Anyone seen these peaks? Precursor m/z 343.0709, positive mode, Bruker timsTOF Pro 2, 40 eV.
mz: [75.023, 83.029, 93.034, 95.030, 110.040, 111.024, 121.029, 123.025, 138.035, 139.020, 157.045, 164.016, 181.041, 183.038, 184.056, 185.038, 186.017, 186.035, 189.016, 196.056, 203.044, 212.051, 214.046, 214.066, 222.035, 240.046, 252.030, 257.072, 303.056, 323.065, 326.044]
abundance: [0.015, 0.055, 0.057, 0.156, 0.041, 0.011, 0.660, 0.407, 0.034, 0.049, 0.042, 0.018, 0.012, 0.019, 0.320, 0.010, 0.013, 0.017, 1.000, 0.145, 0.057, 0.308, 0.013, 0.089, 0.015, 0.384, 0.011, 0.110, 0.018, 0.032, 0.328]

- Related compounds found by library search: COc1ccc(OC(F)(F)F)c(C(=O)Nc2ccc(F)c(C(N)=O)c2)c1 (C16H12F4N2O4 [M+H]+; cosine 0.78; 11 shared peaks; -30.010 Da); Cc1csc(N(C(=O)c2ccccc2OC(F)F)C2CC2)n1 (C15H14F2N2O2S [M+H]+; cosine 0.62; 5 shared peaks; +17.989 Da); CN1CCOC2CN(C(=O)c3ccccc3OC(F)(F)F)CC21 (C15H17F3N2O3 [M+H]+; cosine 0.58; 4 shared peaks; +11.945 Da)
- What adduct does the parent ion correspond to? [M+H]+
- Formulas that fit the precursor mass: C18H12F2N2OS (-0.6 ppm), C15H10F4N2O3 (+2.5 ppm), C13H7F5N6 (-4.7 ppm), C12H15ClN6O2S (-8.6 ppm); 119 CHNOPSFCl formulas within 10 ppm
- Molecular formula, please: C15H10F4N2O3
- Assign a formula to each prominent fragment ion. 326.044 C15H8F4NO3+; 240.046 C14H7FNO2+; 123.025 C7H4FO+
- Which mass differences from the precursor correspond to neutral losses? H3N (ammonia) to 326.044
- Candidate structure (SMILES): NC(=O)c1cc(NC(=O)c2ccccc2OC(F)(F)F)ccc1F
